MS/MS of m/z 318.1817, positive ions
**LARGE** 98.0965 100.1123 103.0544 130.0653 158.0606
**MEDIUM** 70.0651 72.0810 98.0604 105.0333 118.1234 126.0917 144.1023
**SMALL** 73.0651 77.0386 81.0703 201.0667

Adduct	[M+H]+
Neutral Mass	317.1739
Formula	C17H23N3O3
Diagnostic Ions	77.0386 = phenyl
Groups	alcohol, urea, benzene ring
Smiles	CCN(CC(C)(C)O)C(=O)NCc1coc(-c2ccccc2)n1
Instrument	Bruker timsTOF Pro 2
Collision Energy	40 eV
Ccs	177.5
